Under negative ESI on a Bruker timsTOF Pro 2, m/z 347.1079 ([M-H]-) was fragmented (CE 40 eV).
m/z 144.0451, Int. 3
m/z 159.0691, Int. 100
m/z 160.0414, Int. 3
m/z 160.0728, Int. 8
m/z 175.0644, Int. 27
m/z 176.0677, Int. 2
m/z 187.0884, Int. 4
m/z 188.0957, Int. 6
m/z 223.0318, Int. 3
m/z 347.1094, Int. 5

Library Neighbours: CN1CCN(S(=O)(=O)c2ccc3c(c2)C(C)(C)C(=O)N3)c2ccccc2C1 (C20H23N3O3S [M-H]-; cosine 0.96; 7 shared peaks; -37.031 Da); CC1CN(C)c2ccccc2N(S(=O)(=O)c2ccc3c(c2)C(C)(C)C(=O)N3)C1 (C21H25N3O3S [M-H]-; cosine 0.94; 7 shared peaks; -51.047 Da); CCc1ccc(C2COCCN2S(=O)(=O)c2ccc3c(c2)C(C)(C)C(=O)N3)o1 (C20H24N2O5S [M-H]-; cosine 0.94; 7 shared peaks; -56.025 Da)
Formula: C17H20N2O4S
Rdbe: 9
Groups: lactam, sulfonamide, benzene ring, furan
Smiles: Cc1occc1CN(C)S(=O)(=O)c1ccc2c(c1)C(C)(C)C(=O)N2
Name: N,3,3-trimethyl-N-[(2-methylfuran-3-yl)methyl]-2-oxo-2,3-dihydro-1H-indole-5-sulfonamide
